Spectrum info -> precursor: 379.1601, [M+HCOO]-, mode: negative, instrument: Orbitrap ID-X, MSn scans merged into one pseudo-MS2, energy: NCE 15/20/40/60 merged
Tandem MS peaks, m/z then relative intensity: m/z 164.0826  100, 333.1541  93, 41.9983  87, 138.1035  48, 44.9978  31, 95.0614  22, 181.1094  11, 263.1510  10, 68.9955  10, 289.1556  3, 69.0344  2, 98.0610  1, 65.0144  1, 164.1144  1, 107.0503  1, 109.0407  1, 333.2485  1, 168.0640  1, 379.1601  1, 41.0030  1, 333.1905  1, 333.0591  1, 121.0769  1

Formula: C14H21F3N4O2
Precursor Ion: C15H22F3N4O4-
Fragments: 333.1541 C14H20F3N4O2-, 263.1510 C13H19N4O2-, 181.1094 C8H13N4O-, 164.0826 C8H10N3O-, 138.1035 C7H12N3-, 95.0614 C5H7N2-, 68.9955 CF3-, 41.9983 CNO-
Diagnostic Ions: 41.9983 = cyanate
Rdbe: 5
Smiles: FC(F)(F)C1(O)CCN(C(=O)NC(C)Cc2cc(C)[nH]n2)CC1
